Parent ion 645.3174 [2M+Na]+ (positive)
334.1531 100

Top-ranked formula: C18H21N3O2. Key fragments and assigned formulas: 334.1531 C18H21N3NaO2+. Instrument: Bruker timsTOF Pro 2. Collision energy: stepped 20/40/60 eV. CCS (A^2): 238.6.
